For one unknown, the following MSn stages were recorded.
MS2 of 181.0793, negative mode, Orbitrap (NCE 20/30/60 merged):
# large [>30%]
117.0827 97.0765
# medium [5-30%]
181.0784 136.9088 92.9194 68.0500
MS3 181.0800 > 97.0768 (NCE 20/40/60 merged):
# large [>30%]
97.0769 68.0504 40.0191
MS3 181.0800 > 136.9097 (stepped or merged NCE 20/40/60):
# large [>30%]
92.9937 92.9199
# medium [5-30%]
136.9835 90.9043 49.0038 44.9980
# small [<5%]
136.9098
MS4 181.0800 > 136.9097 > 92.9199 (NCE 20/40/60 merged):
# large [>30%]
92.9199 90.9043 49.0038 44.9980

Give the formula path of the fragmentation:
C6H11F2N2O2- -(CH2F2O2)-> C5H9N2-
By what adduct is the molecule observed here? [M-H]-. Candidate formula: C6H12F2N2O2. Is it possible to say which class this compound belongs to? Carboxylic acids and derivatives / Amino acids, peptides, and analogues. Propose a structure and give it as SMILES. C(N)(CCCN)(C(=O)O)C(F)F. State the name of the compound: Eflornithine.
